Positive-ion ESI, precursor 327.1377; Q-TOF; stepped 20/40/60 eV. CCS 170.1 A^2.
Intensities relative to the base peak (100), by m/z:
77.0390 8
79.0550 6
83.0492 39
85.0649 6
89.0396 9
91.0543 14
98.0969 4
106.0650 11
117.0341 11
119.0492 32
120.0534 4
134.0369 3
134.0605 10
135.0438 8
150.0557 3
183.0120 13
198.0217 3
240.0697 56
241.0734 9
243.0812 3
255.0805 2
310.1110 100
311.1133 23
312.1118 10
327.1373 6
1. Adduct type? [M+H]+
2. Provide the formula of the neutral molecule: C15H22N2O4S
3. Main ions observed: 310.1110 C15H20NO4S+, 240.0697 C11H14NO3S+, 183.0120 C8H7O3S+, 119.0492 C8H7O+, 117.0341 C8H5O+, 106.0650 C7H8N+, 91.0543 C7H7+, 83.0492 C5H7O+
4. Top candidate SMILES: CCN(CC1CCOC1)S(=O)(=O)c1ccc(C)c(C(N)=O)c1
